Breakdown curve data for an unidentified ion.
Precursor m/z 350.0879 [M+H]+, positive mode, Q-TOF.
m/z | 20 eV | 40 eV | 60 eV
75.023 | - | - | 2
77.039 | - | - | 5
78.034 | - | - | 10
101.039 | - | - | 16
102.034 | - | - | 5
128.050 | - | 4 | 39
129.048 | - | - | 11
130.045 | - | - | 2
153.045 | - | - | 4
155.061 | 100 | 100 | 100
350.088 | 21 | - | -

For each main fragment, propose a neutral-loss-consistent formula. 155.061 C10H7N2+; 128.050 C9H6N+; 101.039 C8H5+
What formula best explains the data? C18H12FN5S
Which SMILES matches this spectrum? c1(-c2ccccc2F)nnc(SCc2cn3ccccc3c2C#N)[nH]1
Assigned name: 2-({[5-(2-fluorophenyl)-4H-1,2,4-triazol-3-yl]sulfanyl}methyl)indolizine-1-carbonitrile
